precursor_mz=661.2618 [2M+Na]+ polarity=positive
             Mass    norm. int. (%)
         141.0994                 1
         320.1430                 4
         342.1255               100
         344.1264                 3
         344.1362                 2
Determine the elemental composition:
C16H21N3O2S
What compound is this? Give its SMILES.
CC1CN(CC(=O)N2CCSc3ccccc32)CC1C(N)=O
Instrument:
Bruker timsTOF Pro 2
Which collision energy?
40 eV
CCS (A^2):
250.6
